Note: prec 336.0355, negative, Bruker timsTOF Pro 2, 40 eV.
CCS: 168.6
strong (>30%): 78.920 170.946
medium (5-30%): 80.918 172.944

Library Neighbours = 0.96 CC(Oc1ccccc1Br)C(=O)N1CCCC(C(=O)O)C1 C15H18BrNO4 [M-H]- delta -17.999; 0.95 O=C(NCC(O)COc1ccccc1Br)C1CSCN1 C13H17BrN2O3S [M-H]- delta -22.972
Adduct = [M-H]-
Formula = C14H16BrN3O2
Name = 2-(2-bromophenoxy)-N-[(1-methyl-1H-pyrazol-5-yl)methyl]propanamide
Smiles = CC(Oc1ccccc1Br)C(=O)NCc1ccnn1C
